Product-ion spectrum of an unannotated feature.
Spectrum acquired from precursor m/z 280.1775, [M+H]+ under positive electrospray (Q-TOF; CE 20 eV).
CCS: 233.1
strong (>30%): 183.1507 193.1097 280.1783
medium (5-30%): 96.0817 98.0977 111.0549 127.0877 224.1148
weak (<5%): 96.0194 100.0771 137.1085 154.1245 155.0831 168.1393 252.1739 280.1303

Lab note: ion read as [M+H]+, so M = 280.1775 - 1.0073 = 279.1702 Da.
10 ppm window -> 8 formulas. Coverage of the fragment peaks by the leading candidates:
C10H22FN5O3 -1.6 ppm, 65%
C13H21N5O2 +2.5 ppm, 100%
C11H26N3O3P -3.4 ppm, 88%
C8H22ClN9 +5.6 ppm, 89%
The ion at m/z 154.1245 discriminates the candidates: C13H21N5O2 gives C9H16NO+, while C8H22ClN9 offers no subformula.
Formula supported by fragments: C13H21N5O2, +2.5 ppm, RDBE 6.
Given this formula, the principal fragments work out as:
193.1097 C9H13N4O+, loss of morpholine (C4H9NO)
183.1507 C10H19N2O+, loss of C3H3N3O
127.0877 C6H11N2O+, loss of C7H11N3O
98.0977 C6H12N+, loss of C7H10N4O2
96.0817 C6H10N+, loss of C7H12N4O2
Portions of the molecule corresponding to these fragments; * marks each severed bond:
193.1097 *C1CN(C(=O)c2c[nH]nn2)CC1CC
183.1507 *N1CC(CC)C(N2CCOCC2)C1
98.0977 *C1CN(*)CC1CC
96.0817 *C1CN(*)CC1CC
Compound: C1CN(C2CN(C(=O)c3c[nH]nn3)CC2CC)CCO1; Formula: C13H21N5O2
